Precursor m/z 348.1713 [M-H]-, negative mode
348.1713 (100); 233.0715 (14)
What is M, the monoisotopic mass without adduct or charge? 349.1790. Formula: C21H23N3O2. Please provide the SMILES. CC1CCC(O)CN1C(=O)Nc1c(-c2ccccc2)[nH]c2ccccc12. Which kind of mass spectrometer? Orbitrap ID-X. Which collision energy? 20% (normalized).
